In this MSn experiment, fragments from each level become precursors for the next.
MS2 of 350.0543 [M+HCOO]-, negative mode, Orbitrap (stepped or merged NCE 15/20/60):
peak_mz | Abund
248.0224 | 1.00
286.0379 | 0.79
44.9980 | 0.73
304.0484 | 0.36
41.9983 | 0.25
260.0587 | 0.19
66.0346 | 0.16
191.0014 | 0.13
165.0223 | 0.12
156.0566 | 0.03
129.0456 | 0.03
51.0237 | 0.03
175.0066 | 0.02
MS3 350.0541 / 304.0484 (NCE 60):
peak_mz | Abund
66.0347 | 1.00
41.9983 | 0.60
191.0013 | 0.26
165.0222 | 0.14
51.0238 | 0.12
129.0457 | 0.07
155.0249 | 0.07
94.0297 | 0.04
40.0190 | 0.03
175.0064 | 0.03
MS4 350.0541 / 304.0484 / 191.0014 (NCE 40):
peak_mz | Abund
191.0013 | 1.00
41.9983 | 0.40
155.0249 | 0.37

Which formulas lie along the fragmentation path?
C15H13ClN3O5-, minus CH2O2 gives C14H11ClN3O3-, minus C5H7NO2 gives C9H4ClN2O-
{"formula": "C14H12ClN3O3", "smiles": "Cc1c(N2C(=O)C3C(O)CCN3C2=O)ccc(C#N)c1Cl"}
